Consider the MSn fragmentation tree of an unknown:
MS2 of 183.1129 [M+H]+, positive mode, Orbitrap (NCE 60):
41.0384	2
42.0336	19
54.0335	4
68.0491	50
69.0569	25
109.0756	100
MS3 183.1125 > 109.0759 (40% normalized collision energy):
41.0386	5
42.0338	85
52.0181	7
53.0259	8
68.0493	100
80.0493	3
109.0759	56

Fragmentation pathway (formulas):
C9H15N2O2+ -(C3H6O2)-> C6H9N2+
{"formula": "C9H14N2O2", "smiles": "C(C)(Cc1c(C)n[nH]c1C)C(=O)O"}
